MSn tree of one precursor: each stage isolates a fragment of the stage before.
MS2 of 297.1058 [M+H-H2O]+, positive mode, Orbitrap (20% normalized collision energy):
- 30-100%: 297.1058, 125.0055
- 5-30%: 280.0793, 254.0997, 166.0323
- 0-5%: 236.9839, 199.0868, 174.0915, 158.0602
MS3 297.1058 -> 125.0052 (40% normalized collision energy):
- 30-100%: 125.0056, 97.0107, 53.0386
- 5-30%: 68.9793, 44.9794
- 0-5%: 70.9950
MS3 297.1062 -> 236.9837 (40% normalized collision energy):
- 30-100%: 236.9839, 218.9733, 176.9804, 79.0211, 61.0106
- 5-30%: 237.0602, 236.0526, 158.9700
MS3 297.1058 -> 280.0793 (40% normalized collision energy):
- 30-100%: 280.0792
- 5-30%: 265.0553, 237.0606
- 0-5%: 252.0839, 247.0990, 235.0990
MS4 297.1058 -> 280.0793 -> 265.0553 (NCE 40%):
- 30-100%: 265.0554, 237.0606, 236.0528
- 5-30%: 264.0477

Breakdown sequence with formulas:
C17H17N2OS+ -(C11H12N2)-> C6H5OS+
C17H17N2OS+ -(H3N)-> C17H14NOS+ -(CH3)-> C16H11NOS+
- Write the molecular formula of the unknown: C17H18N2O2S
- Proposed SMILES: Cc1csc(C(=O)NCC(O)c2cn(C)c3ccccc23)c1
